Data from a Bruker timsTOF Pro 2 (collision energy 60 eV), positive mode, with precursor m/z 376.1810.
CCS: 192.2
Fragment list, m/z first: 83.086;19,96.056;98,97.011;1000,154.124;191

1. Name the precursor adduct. [M+H]+
2. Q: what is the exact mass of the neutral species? 375.1729
3. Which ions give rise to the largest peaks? 154.124 C9H16NO+, 97.011 C5H5S+, 96.056 C4H6N3+
4. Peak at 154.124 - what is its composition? C9H16NO+
5. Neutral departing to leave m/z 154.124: C9H10N4OS
6. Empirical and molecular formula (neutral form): C18H25N5O2S
7. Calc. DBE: 9
8. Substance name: 2-cyclopentyl-N-{2-[({1-[(thiophen-2-yl)methyl]-1H-pyrazol-5-yl}carbamoyl)amino]ethyl}acetamide
9. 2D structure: C1CCCC1CC(=O)NCCNC(=O)Nc1ccnn1Cc1cccs1
